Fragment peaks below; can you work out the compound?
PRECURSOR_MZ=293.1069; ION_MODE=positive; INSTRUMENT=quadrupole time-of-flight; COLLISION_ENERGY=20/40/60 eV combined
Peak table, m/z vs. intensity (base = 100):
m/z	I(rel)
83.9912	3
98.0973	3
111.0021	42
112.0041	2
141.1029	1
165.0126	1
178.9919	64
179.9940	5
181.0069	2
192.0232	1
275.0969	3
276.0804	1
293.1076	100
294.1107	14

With [M+H]+ as the ion type, we get M = 293.1069 - 1.0073 = 292.0996.
formula_candidates=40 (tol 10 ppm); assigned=C13H16N4O2S; error=+0.8 ppm; rdbe=8
Top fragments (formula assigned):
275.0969 C13H15N4OS+, loss of water (H2O)
178.9919 C7H3N2O2S+, loss of C6H14N2
The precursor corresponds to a C13H16N4O2S species with structure O=C(NCC1CCCNC1)c1cnc2sccn2c1=O.
